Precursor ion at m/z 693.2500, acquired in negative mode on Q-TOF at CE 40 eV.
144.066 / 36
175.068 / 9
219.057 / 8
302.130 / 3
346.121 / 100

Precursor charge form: [2M-H]-. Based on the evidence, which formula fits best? C17H18FN3O4. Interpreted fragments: 346.121 C17H17FN3O4-, 175.068 C10H8FN2-, 144.066 C6H10NO3-. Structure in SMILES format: O=C(O)CC1CN(C(=O)Cc2ccn(-c3ccc(F)cc3)n2)CCO1.
